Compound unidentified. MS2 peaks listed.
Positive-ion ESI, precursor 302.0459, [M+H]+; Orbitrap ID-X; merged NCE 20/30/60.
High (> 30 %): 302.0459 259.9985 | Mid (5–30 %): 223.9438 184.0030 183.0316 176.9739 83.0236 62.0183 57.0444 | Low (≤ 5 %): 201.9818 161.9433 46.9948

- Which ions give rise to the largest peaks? 259.9985 C9H8Cl2N3O2+, 83.0236 C3H3N2O+
- Label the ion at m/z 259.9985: C9H8Cl2N3O2+
- Give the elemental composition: C12H13Cl2N3O2
- From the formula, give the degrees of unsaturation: 7
- Groups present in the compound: benzene ring; aryl chloride
- Which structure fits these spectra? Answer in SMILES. Cc1n[nH]c(=O)n1-c1cc(OC(C)C)c(Cl)cc1Cl
